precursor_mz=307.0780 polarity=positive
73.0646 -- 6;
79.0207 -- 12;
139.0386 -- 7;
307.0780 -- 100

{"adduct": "[M+Na]+", "formula": "C12H11F3N4O", "smiles": "CC1CC1C(=O)Nc1n[nH]c2nc(C(F)(F)F)ccc12", "instrument": "Orbitrap ID-X", "collision_energy": "20% (normalized)"}
